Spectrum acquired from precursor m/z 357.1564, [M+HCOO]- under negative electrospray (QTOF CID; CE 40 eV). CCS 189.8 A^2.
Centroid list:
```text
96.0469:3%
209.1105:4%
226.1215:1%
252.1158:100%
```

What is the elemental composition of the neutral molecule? C17H20N4O2
Functional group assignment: amide, alcohol, benzene ring, piperidine
Annotation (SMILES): NC(=O)CC1(O)CCCN(c2cnc(-c3ccccc3)cn2)C1
What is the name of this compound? 2-[3-hydroxy-1-(5-phenylpyrazin-2-yl)piperidin-3-yl]acetamide
